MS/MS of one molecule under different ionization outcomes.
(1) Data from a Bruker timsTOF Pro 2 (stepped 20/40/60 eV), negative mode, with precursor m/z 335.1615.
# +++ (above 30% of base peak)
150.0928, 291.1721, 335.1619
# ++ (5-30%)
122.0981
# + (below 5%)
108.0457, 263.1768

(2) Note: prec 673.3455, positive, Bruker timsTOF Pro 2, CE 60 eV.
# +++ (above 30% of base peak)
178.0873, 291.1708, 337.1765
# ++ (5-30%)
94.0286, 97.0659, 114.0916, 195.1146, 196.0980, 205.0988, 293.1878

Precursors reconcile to 336.1688 from 335.1615 as [M-H]-, 336.1691 from 673.3455 as [2M+H]+.
Q: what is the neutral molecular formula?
C17H24N2O5
Major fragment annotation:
from the [2M+H]+ precursor, 337.1765 C17H25N2O5+, 293.1878 C16H25N2O3+, 291.1708 C16H23N2O3+, 205.0988 C11H13N2O2+, 178.0873 C10H12NO2+
Q: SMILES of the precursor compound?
CC(C)Cc1cc(C(=O)NC(C(=O)O)C2CCCOC2)cc(O)n1
